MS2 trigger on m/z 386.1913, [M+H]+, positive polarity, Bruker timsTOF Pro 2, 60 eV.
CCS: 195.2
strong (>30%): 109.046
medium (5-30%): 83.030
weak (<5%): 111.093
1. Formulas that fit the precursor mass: C18H28FN3O3S (+1.3 ppm), C21H24F5N (+2.9 ppm), C17H31Cl2F2N3 (-5.9 ppm), C16H27F4N3OS (+7.6 ppm); 70 CHNOPSFCl formulas within 10 ppm
2. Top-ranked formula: C18H28FN3O3S
3. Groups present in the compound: amide; tertiary amine; sulfonamide; benzene ring; aryl fluoride
4. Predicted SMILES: C(c1ccc(F)cc1)S(=O)(=O)N1CCCN(CC(=O)NC(C)(C)C)CC1
